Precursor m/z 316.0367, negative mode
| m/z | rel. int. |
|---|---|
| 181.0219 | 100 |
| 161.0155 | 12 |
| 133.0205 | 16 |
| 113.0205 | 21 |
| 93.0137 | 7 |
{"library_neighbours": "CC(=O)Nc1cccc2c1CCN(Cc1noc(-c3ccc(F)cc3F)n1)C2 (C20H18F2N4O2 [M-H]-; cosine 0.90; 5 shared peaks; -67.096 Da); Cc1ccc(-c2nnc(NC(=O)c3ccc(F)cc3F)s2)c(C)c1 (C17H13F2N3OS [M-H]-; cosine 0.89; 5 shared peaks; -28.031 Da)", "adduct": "[M-H]-", "candidate_formulas": "C15H9F2N3OS (+1.7 ppm), C9H17ClNO7P (+2.7 ppm), C13H11F3NO3P (+3.5 ppm), C8H13ClFN3O7 (+4.3 ppm), C11H18Cl2FNO2S (+6.4 ppm); 71 CHNOPSFCl formulas within 10 ppm", "formula": "C15H9F2N3OS", "fragments": "113.0205 C6H3F2-; 93.0137 C6H2F-", "smiles": "O=C(Nc1nc(-c2ccccc2)ns1)c1ccc(F)cc1F", "instrument": "Bruker timsTOF Pro 2", "collision_energy": "40 eV", "ccs": "169.3"}
